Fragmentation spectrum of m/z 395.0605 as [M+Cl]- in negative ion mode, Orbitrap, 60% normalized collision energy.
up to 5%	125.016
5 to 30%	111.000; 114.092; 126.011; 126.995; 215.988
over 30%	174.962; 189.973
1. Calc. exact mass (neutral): 360.0911
2. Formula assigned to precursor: C15H21Cl2N2O4S-
3. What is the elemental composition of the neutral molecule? C15H21ClN2O4S
4. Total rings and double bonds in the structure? 6
5. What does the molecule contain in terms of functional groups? amide; alcohol; sulfonamide; benzene ring; aryl chloride
6. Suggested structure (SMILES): CC(NS(=O)(=O)c1ccc(Cl)cc1)C(=O)NCC1(O)CCCC1
